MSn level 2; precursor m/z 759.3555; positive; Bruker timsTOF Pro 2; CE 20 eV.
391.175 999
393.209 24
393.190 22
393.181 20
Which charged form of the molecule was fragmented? [2M+Na]+. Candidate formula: C20H24N4O3. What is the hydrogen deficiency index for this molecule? 11.
